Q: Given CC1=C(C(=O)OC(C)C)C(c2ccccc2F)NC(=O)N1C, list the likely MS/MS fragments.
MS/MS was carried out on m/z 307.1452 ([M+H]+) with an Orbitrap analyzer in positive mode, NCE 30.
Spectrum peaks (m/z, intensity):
* 56.049 -> 41
* 142.050 -> 9 C6H8NO3+
* 150.035 -> 27 C8H5FNO+
* 204.082 -> 41 C12H11FNO+
* 222.093 -> 100 C12H13FNO2+
* 264.140 -> 9 C15H19FNO2+
* 265.098 -> 20 C13H14FN2O3+
